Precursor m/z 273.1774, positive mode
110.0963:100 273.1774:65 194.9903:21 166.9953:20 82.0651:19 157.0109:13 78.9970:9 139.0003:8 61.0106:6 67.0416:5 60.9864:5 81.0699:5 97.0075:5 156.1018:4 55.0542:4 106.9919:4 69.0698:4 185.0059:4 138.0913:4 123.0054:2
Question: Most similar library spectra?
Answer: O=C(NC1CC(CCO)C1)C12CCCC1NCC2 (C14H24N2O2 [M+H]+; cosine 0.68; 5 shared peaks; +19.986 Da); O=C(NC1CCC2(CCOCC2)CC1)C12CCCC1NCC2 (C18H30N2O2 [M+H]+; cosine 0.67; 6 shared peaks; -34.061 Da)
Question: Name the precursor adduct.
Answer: [M+H]+
Question: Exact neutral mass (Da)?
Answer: 272.1700
Question: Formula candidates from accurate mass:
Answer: C14H22F2N2O (+0.4 ppm), C9H20N8O2 (-2.9 ppm), C11H23F3N2O2 (-3.8 ppm); 5 CHNOPSFCl formulas within 5 ppm
Question: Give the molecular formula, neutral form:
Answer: C14H22F2N2O
Question: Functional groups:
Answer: amide; secondary amine; pyrrolidine
Question: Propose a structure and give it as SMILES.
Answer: CC1(CNC(=O)C23CCCC2NCC3)CC(F)(F)C1
Question: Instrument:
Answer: Orbitrap ID-X, MSn scans merged into one pseudo-MS2
Question: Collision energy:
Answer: stepped or merged NCE 20/30/40/45/60
